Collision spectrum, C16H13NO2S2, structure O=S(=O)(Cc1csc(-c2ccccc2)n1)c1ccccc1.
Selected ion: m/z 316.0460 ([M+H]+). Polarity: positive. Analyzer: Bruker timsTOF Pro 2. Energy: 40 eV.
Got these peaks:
174.0381 100 C10H8NS+
70.9951 40
104.0499 38
147.0270 5
